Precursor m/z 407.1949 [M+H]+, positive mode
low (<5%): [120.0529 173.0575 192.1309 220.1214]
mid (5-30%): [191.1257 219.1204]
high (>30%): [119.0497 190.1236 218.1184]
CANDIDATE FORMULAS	C11H31ClN8O4S (-0.3 ppm), C14H32F2N4O3S2 (-1.9 ppm), C22H25F3N2O2 (+2.0 ppm), C16H30ClF3N2O4 (+7.4 ppm); 117 CHNOPSFCl formulas within 10 ppm
FORMULA	C22H25F3N2O2
FRAGMENTS	218.1184 C13H16NO2+, 119.0497 C8H7O+
SMILES	FC(F)(F)c1cccc(C(C)NC(=O)C(NC(=O)c2ccccc2C)C(C)C)c1
INSTRUMENT	Bruker timsTOF Pro 2
COLLISION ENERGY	20 eV
CCS	276.5
